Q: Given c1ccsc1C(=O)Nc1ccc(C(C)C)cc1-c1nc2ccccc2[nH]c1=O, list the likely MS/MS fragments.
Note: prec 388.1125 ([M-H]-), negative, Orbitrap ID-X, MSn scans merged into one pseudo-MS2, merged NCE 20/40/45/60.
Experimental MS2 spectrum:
41.998 15 CNO-
80.980 2 C4HS-
82.996 35 C4H3S-
108.975 3 C5HOS-
126.002 4 C5H4NOS-
133.041 3
244.087 42 C16H10N3-
245.095 9
260.118 45 C17H14N3-
342.106 4 C21H16N3S-
388.111 100 C22H18N3O2S-
